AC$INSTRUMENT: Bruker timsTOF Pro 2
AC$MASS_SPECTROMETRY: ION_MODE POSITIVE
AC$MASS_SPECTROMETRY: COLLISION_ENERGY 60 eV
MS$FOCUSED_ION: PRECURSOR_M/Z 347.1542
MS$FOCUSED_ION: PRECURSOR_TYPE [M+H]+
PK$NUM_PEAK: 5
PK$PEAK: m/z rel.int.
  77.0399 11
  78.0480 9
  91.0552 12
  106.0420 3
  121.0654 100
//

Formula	C17H22N4O2S
Smiles	COc1ccc(Cn2ccc(NC(=O)N3CCCSCC3)n2)cc1
